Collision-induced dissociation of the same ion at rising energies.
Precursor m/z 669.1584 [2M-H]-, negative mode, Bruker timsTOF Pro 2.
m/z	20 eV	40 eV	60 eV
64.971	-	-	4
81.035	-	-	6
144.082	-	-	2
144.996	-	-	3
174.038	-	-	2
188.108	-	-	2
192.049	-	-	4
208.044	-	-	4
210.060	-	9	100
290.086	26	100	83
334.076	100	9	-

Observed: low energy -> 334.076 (C16H16NO5S-) base peak; high energy -> 210.060 (C10H12NO2S-) base peak.
Question: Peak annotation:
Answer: 334.076 C16H16NO5S-; 290.086 C15H16NO3S-; 210.060 C10H12NO2S-
Question: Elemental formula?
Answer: C16H17NO5S
Question: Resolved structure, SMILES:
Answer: Cc1oc(C(=O)O)cc1S(=O)(=O)NC(c1ccccc1)C1CC1
